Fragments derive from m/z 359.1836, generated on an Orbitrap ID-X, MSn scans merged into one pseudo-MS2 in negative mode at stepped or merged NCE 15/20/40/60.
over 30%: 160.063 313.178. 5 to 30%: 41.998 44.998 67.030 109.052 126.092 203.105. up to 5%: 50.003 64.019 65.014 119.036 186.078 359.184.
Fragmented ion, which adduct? [M+HCOO]-. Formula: C16H22N6O. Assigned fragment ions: 313.178 C16H21N6O-, 203.105 C9H11N6-, 160.063 C7H6N5-, 126.092 C7H12NO-, 67.030 C3H3N2-. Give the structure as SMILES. C1CCC(C(=O)NCCNc2ccc(-n3cccn3)nn2)CC1.
